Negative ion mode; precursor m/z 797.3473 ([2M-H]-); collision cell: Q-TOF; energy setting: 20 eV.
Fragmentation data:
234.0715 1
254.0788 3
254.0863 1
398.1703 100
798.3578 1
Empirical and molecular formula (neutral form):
C19H24F3N3O3
SMILES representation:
CN1CCN(c2ccc(C(F)(F)F)cc2CNC(=O)C2(C(=O)O)CCC2)CC1
